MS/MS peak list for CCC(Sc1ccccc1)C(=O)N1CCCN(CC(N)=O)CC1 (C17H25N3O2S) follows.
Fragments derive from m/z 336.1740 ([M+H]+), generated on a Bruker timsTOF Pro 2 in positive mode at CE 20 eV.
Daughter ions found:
[113.108, 9 C6H13N2+; 115.087, 3 C5H11N2O+; 140.119, 3 C7H14N3+; 151.058, 15 C9H11S+; 158.129, 51 C7H16N3O+; 177.027, 3 C9H7NOS+; 236.111, 19 C13H18NOS+; 248.112, 7 C14H18NOS+; 291.153, 30 C16H23N2OS+; 336.175, 100 C17H26N3O2S+]
Collision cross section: 177.0
